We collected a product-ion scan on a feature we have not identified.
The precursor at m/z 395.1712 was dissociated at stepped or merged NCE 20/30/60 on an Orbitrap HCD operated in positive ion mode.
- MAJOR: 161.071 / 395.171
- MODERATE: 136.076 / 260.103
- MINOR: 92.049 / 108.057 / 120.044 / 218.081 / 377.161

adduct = [M+H]+
neutral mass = 394.1641
formula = C21H22N4O4
smiles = COc1cccc(N2CC(C(=O)NCc3cc(-c4ccco4)n(C)n3)CC2=O)c1
